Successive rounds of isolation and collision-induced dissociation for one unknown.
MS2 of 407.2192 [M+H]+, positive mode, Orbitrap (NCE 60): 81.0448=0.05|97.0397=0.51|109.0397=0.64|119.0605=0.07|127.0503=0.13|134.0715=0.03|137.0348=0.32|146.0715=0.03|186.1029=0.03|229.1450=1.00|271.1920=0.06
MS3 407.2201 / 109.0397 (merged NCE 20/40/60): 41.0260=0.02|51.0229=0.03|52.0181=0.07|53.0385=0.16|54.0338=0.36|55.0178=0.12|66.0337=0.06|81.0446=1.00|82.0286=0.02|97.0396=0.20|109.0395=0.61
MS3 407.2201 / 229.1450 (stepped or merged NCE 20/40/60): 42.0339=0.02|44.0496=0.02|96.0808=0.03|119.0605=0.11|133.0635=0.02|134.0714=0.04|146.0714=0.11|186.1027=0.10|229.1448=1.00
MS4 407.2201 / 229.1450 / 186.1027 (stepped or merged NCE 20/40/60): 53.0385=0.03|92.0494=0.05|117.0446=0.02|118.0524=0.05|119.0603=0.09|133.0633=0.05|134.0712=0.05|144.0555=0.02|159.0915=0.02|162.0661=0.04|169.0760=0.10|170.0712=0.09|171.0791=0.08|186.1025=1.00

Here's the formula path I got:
C22H27N6O2+, minus C17H22N4O gives C5H5N2O+
C22H27N6O2+, minus C9H10N2O2 gives C13H17N4+, minus C2H5N gives C11H12N3+
1. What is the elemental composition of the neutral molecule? C22H26N6O2
2. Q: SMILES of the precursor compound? N1(C(=O)Cn2ncccc2=O)CC2CN(c3nc4ccccc4n3C(C)C)CC2C1
